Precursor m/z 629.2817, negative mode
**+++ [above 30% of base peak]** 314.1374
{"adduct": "[2M-H]-", "formula": "C16H20F3NO2", "fragments": "314.1374 C16H19F3NO2-", "instrument": "Bruker timsTOF Pro 2", "collision_energy": "40 eV", "ccs": "235.8"}
